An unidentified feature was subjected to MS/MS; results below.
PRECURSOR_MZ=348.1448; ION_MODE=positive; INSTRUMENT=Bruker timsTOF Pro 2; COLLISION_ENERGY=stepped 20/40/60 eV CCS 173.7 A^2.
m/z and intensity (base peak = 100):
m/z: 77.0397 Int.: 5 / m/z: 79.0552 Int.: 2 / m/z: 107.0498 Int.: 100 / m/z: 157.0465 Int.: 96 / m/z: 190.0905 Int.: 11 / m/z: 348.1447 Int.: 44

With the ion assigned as [M+H]+, the free molecule has mass 348.1448 - 1.0073 = 347.1375.
64 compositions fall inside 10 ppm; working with C16H23F2NO3S (+2.5 ppm; RDBE 5).
Top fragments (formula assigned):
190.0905 C8H16NO2S+, loss of C8H8F2O
157.0465 C8H7F2O+, loss of C8H17NO2S
Possible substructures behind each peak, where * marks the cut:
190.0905 *N(C)C1CCCCC1S(C)(=O)=O
157.0465 *Cc1ccc(OC(F)F)cc1
Our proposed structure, CN(Cc1ccc(OC(F)F)cc1)C1CCCCC1S(C)(=O)=O, matches the formula C16H23F2NO3S.
